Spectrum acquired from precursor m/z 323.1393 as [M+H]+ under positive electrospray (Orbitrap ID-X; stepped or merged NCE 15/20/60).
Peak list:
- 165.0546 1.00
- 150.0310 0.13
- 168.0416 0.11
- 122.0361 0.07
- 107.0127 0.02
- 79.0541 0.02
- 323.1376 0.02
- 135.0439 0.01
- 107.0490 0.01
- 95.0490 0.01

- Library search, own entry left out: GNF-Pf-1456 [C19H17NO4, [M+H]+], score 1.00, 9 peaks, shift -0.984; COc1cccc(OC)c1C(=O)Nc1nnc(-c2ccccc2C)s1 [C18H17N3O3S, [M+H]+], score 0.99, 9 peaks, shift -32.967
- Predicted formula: C19H18N2O3
- Give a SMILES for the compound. COc1cccc(OC)c1C(=O)Nc1ccccc1-n1cccc1
